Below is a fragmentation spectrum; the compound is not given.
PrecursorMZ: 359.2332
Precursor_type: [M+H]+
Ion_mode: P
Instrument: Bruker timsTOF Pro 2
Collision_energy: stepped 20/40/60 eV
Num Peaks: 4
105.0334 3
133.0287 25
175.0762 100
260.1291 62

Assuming [M+H]+, subtracting the adduct gives 359.2332 - 1.0073 = 358.2259 Da for the neutral.
28 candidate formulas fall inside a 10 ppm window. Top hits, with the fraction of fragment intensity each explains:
C21H30N2O3 +0.8 ppm, 100%
C14H30N8OS -1.1 ppm, 100%
C16H33F3N2OS -1.8 ppm, 99%
C16H31ClN6O +3.2 ppm, 99%
Rather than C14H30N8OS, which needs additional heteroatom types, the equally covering C21H30N2O3 is selected (+0.8 ppm, RDBE 8).
Observed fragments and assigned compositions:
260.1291 C15H18NO3+, loss of C6H13N
175.0762 C11H11O2+, loss of C10H20N2O
133.0287 C8H5O2+, loss of C13H26N2O
Our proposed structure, CCN(CC(=O)N1CCCCCC1)C(=O)c1cccc2c1OCC2(C)C, matches the formula C21H30N2O3.
